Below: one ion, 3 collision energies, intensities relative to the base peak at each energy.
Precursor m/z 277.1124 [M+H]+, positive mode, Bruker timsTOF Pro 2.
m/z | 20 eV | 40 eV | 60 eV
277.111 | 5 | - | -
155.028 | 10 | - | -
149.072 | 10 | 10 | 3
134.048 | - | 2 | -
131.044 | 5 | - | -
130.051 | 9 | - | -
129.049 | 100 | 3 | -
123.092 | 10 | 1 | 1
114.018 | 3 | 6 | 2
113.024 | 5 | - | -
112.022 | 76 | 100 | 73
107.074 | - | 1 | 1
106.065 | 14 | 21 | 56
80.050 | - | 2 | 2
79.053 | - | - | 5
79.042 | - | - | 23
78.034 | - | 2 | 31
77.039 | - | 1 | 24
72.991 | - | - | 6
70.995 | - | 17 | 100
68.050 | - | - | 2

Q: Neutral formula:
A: C13H16N4OS
Q: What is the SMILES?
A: c1ccc(C(C)NC(=O)NCc2csc(C)n2)cn1
